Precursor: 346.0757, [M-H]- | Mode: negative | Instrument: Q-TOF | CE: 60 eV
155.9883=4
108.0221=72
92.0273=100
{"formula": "C17H17NO5S", "smiles": "Cc1cccc2c1CCN2S(=O)(=O)c1ccc(OCC(=O)O)cc1"}
